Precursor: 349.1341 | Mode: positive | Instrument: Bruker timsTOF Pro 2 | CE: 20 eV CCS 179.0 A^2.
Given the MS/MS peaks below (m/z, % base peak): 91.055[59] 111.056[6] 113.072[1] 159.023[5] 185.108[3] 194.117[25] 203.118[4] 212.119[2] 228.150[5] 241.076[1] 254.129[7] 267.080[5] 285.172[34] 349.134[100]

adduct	[M+H]+
formula	C16H20N4O3S
smiles	CN1C(=O)CC(NS(=O)(=O)Cc2ccccc2)C1c1ccnn1C
